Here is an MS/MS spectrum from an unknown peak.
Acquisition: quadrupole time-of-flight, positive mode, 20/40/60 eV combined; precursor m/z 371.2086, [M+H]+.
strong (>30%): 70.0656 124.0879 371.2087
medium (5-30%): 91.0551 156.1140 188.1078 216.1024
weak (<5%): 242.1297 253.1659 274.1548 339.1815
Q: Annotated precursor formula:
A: C20H27N4O3+
Q: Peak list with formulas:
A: 216.1024 C13H14NO2+, 188.1078 C12H14NO+, 156.1140 C7H14N3O+, 124.0879 C6H10N3+, 70.0656 C4H8N+
Q: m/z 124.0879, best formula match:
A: C6H10N3+
Q: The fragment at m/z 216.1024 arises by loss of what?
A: C7H13N3O
Q: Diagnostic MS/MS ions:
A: 91.0551 = benzyl/tropylium; 70.0656 = pyrrolinium (proline/pyrrolidine immonium)
Q: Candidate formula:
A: C20H26N4O3
Q: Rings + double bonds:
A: 10
Q: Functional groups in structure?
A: amide; methoxy; benzene ring; pyrrolidine; pyrazole
Q: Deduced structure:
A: COCCc1cc(NC(=O)C2CCCN2C(=O)Cc2ccccc2)n(C)n1
